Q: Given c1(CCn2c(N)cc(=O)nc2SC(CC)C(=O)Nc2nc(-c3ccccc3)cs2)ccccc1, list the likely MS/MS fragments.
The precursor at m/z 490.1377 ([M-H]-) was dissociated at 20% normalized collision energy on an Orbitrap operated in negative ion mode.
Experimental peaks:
strong (>30%): 277.047 [C13H13N2OS2-]
medium (5-30%): 210.034 [C8H8N3O2S-] 388.124 284.061 65.998 244.054 [C12H10N3OS-] 314.097 [C16H16N3O2S-]
weak (<5%): 191.994 175.033 275.031 [C13H11N2OS2-]
